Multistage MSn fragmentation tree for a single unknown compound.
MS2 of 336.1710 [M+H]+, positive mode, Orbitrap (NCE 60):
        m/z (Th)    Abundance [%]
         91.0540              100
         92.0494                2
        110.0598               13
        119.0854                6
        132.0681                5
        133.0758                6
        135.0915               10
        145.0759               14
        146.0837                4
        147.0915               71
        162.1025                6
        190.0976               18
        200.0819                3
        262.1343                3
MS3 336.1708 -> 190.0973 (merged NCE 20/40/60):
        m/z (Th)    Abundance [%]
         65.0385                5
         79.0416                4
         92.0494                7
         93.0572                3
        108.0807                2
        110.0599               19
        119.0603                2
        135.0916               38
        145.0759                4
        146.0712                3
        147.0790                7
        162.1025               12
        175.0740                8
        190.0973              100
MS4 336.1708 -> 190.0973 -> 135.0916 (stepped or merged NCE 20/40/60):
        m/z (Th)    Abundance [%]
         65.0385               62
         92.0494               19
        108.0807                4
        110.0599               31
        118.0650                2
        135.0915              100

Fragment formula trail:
C20H22N3O2+ -(C10H10O)-> C10H12N3O+ -(C2HNO)-> C8H11N2+
{"formula": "C20H21N3O2", "smiles": "CCC(C(=O)Nc1c(C)nc2ccc(C)cn2c1=O)c1ccccc1"}
